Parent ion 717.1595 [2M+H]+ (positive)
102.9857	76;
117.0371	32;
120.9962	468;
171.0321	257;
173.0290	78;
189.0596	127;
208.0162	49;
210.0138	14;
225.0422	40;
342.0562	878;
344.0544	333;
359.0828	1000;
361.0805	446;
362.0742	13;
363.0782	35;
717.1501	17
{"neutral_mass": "358.0754", "formula": "C15H19ClN2O4S", "name": "2-chloro-5-[3-(cyclopentanesulfonyl)propanamido]benzamide", "smiles": "NC(=O)c1cc(NC(=O)CCS(=O)(=O)C2CCCC2)ccc1Cl", "instrument": "Bruker timsTOF Pro 2", "collision_energy": "20/40/60 eV combined", "ccs": "246.0"}
